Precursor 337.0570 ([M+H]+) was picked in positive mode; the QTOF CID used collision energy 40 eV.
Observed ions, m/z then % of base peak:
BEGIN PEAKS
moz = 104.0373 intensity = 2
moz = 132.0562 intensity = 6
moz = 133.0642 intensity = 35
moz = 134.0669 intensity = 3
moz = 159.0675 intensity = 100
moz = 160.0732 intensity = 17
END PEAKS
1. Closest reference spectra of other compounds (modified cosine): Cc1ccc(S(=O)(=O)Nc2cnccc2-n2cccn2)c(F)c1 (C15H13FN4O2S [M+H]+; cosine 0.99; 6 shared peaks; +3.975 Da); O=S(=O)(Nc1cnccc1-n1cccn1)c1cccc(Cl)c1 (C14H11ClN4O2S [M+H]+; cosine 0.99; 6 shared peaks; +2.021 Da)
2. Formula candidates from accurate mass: C14H10F2N4O2S (+1.4 ppm), C11H9ClN8O3 (+3.3 ppm), C10H18F2O6S2 (-4.7 ppm), C15H13ClN2O5 (-4.7 ppm), C13H14F2O6S (+5.4 ppm); 113 CHNOPSFCl formulas within 10 ppm
3. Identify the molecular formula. C14H10F2N4O2S
4. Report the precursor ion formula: C14H11F2N4O2S+
5. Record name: 3,4-difluoro-N-[4-(1H-pyrazol-1-yl)pyridin-3-yl]benzene-1-sulfonamide
6. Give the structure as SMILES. c1ccn(-c2ccncc2NS(=O)(=O)c2ccc(F)c(F)c2)n1
